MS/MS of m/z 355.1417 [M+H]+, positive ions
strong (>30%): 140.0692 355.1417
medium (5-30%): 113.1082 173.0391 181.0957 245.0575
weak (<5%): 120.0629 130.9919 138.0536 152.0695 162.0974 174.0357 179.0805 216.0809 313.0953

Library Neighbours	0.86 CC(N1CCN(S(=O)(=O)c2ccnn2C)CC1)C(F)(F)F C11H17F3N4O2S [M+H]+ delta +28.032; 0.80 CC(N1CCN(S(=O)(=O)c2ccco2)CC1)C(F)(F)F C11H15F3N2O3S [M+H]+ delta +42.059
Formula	C13H21F3N4O2S
Fragments	245.0575 C7H12F3N2O2S+; 181.0957 C7H12F3N2+; 140.0692 C5H9F3N+
Smiles	CC(C)n1cnc(S(=O)(=O)N2CCN(C(C)C(F)(F)F)CC2)c1
Instrument	Bruker timsTOF Pro 2
Collision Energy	stepped 20/40/60 eV
Ccs	173.6
